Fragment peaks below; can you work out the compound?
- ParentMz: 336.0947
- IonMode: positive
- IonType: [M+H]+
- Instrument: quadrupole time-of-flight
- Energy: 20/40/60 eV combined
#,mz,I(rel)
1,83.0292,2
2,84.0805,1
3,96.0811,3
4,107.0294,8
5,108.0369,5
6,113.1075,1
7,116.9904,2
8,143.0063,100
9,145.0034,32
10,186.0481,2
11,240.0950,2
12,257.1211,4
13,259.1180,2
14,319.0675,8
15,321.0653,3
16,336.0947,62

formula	C13H19ClFN3O2S
smiles	NS(=O)(=O)NCC1CCCN(Cc2c(F)cccc2Cl)C1
